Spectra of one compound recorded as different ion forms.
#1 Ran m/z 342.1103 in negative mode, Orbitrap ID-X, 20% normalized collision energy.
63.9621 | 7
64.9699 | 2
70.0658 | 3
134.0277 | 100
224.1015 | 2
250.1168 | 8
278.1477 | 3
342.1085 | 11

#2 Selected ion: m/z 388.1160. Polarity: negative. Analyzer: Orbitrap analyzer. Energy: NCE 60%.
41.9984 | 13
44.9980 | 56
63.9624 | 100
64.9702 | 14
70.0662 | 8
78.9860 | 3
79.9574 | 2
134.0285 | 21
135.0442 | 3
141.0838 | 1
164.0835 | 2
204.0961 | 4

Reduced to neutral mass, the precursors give 343.1176 from 342.1103 as [M-H]-; 343.1178 from 388.1160 as [M+HCOO]-.
Give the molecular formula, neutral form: C12H20F3N3O3S. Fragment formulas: from the [M-H]- precursor, 250.1168 C10H15F3N3O-, 134.0277 C4H8NO2S-, 70.0658 C4H8N-, 63.9621 O2S-. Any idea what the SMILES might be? O=C(NCC1CCN(CC(F)(F)F)C1)N1CCS(=O)(=O)CC1.
